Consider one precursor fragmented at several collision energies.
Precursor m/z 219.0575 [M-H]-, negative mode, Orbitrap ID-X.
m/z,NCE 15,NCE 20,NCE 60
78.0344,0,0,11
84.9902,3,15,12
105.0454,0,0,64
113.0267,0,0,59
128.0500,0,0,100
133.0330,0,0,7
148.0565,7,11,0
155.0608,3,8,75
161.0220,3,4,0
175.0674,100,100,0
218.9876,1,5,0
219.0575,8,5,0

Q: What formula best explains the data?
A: C11H9FN2O2
Q: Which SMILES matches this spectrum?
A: Cn1cc(-c2ccc(F)c(C(=O)O)c2)cn1
